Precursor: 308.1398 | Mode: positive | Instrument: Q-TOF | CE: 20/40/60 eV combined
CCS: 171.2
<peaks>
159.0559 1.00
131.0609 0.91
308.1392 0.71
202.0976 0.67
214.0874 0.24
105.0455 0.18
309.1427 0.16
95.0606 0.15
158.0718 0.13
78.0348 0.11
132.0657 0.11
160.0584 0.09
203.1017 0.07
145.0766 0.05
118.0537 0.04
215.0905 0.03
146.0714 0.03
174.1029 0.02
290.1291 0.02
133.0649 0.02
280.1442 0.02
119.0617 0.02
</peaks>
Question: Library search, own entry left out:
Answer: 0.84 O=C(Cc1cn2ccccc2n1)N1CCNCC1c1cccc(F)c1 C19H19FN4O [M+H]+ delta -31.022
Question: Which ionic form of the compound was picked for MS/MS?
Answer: [M+H]+
Question: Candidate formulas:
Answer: C18H17N3O2 (+1.5 ppm), C12H19F2N3O4 (-6.0 ppm), C14H23ClFNO3 (-8.2 ppm), C12H22ClN3O4 (+8.6 ppm), C16H16F3N3 (+9.4 ppm); 31 CHNOPSFCl formulas within 10 ppm
Question: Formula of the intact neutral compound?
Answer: C18H17N3O2
Question: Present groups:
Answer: tertiary amine; benzene ring; pyridine; pyrimidine
Question: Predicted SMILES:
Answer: c1ccc2c(c1)CN(Cc1cc(=O)n3ccccc3n1)CCO2
